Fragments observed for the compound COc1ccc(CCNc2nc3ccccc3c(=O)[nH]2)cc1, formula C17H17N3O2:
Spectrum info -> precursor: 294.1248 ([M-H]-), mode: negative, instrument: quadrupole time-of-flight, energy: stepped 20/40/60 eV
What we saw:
115.029:4
117.046:18
142.042:13
160.052:100
294.125:7
